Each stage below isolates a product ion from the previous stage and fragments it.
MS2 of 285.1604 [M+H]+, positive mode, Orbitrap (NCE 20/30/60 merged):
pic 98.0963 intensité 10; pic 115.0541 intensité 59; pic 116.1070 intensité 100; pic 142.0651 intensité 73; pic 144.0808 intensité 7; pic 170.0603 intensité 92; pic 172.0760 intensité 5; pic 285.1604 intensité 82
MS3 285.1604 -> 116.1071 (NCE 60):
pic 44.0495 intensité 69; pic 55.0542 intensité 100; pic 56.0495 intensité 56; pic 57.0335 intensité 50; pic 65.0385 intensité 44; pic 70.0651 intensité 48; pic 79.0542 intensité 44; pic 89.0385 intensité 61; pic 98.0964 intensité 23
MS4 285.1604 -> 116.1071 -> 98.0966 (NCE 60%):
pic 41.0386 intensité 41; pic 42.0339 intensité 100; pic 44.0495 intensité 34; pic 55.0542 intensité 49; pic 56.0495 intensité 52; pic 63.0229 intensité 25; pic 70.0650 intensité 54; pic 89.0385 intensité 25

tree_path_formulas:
C17H21N2O2+ -(C11H7NO)-> C6H14NO+ -(H2O)-> C6H12N+
So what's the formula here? C17H20N2O2
Canonical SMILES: Cc1c(C(=O)N2CCCCC2CO)cnc2ccccc12
